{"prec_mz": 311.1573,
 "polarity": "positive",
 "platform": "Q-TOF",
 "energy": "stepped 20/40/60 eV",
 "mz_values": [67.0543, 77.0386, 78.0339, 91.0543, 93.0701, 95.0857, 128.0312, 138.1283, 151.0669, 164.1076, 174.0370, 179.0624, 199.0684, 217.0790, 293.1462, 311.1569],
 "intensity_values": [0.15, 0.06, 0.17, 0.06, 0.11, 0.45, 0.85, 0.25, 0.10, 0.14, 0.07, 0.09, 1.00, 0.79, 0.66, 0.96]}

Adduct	[M+H]+
Formula	C16H20F2N2O2
Smiles	O=C(N1CCOC2(CCCCC2)C1)C(F)(F)c1ccccn1
Name	2,2-difluoro-1-{1-oxa-4-azaspiro[5.5]undecan-4-yl}-2-(pyridin-2-yl)ethan-1-one
